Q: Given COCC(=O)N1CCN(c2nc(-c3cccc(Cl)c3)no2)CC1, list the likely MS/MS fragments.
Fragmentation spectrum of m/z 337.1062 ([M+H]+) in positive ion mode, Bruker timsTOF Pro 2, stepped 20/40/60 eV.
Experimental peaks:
80.050; 3 C5H6N+
82.065; 3 C5H8N+
97.076; 3 C5H9N2+
111.000; 11 C6H4Cl+
113.071; 8 C5H9N2O+
125.071; 100 C6H9N2O+
127.087; 6 C6H11N2O+
153.066; 6
157.097; 11 C7H13N2O2+
179.002; 12 C8H4ClN2O+
185.093; 26
337.106; 25 C15H18ClN4O3+
